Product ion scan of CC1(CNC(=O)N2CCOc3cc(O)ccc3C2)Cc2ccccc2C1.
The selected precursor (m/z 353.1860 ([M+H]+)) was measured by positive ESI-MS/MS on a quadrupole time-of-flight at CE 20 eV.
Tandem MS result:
ms2 = {123.0447: (62, "C7H7O2+"), 149.0601: (78, "C9H9O2+"), 166.0865: (999, "C9H12NO2+"), 231.1495: (105, "C14H19N2O+"), 353.1863: (233, "C21H25N2O3+")}
CCS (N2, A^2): 181.6
